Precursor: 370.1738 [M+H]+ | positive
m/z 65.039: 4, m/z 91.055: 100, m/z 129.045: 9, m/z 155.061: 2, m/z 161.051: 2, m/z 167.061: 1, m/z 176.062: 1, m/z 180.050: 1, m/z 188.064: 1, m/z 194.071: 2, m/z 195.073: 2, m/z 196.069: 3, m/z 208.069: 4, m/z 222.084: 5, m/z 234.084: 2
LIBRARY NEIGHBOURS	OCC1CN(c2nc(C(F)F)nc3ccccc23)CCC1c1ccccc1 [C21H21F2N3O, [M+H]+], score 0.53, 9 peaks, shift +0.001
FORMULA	C21H21F2N3O
SMILES	FC(F)c1nc(N(Cc2ccccc2)CC2CCCO2)c2ccccc2n1
NAME	N-benzyl-2-(difluoromethyl)-N-[(oxolan-2-yl)methyl]quinazolin-4-amine
INSTRUMENT	Bruker timsTOF Pro 2
COLLISION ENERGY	60 eV
CCS	186.4
